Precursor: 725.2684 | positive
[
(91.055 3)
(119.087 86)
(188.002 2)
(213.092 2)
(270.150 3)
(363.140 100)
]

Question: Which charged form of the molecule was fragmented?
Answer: [2M+H]+
Question: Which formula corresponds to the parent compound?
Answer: C18H22N2O4S
Question: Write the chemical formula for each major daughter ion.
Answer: 119.087 C9H11+; 91.055 C7H7+
Question: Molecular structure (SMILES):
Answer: S(=O)(=O)(NC)c1cc(C(=O)N(Cc2ccc(CC)cc2)C2CC2)co1
Question: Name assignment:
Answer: N-cyclopropyl-N-[(4-ethylphenyl)methyl]-5-(methylsulfamoyl)furan-3-carboxamide
Question: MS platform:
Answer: Bruker timsTOF Pro 2
Question: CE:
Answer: stepped 20/40/60 eV
Question: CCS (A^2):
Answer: 259.8
